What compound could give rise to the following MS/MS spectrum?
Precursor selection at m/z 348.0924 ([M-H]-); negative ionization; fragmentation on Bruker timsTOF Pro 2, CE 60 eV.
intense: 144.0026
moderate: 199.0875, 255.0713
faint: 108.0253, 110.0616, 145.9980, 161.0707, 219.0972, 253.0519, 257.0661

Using [M-H]-, the arithmetic 348.0924 + 1.0073 gives 349.0997 Da for M.
Accurate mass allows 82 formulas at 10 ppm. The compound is C17H17ClFN3O2 (+1.0 ppm, 10 rings plus double bonds).
Assigned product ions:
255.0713 C12H13ClFN2O-, loss of C5H3NO
199.0875 C12H11N2O-, loss of C5H5ClFNO
144.0026 C6H4ClFN-, loss of C11H12N2O2
108.0253 C6H3FN-, loss of C11H13ClN2O2
Bond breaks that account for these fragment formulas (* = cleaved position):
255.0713 *N1CCC(C(=O)Nc2ccc(F)c(Cl)c2)CC1
144.0026 *Nc1ccc(F)c(Cl)c1
108.0253 *Nc1ccc(F)c(*)c1
Candidate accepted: O=C(Nc1ccc(F)c(Cl)c1)C1CCN(C(=O)c2ccc[nH]2)CC1, C17H17ClFN3O2.
